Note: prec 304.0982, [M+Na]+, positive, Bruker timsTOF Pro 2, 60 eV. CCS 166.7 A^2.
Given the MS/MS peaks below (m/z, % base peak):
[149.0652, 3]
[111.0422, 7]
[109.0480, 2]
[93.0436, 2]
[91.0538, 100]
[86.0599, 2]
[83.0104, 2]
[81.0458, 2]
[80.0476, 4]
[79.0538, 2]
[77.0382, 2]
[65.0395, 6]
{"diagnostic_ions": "77.0382 = phenyl", "formula": "C14H19NO3S", "groups": "ester; amide; methoxy; thioether; benzene ring", "smiles": "c1cc(C)ccc1SCC(=O)NC(C)(C)C(=O)OC"}
